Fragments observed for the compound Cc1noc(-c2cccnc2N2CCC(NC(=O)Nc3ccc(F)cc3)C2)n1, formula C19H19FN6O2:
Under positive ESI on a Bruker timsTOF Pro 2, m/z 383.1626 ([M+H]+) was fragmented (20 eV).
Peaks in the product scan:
        mz  intensity
   178.098          4
   229.109          7
   246.135        100
   272.115         66
   383.164         83
